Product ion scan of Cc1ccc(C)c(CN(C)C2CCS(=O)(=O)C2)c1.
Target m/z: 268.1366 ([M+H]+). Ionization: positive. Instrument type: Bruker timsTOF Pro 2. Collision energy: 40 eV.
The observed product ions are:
91.0545   16 C7H7+
103.0545   4 C8H7+
104.0620   3 C8H8+
117.0702   7 C9H9+
119.0857   100 C9H11+
Collision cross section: 161.0
